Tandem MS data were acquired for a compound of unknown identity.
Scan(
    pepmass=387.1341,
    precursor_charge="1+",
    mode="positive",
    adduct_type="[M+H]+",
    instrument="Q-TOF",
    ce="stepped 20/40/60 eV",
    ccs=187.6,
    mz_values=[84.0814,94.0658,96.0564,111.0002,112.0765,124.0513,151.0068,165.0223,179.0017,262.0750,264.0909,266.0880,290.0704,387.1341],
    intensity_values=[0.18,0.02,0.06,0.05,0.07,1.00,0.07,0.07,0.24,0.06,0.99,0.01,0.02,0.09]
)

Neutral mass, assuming [M+H]+: 387.1341 - 1.0073 = 386.1268 Da.
Of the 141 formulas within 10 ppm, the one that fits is C18H19ClN6O2 (+2.6 ppm, RDBE 12).
Observed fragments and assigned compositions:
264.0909 C13H15ClN3O+, loss of C5H5N3O
179.0017 C8H4ClN2O+, loss of C10H16N4O
165.0223 C8H6ClN2+, loss of C10H14N4O2
151.0068 C7H4ClN2+, loss of C11H16N4O2
124.0513 C5H6N3O+, loss of C13H14ClN3O
112.0765 C6H10NO+, loss of C12H10ClN5O
84.0814 C5H10N+, loss of C13H10ClN5O2; tetrahydropyridinium (piperidine type)
It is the C18H19ClN6O2 compound drawn as Cn1ccc(NC(=O)N2CCCC(c3nc(-c4ccc(Cl)cc4)no3)C2)n1.
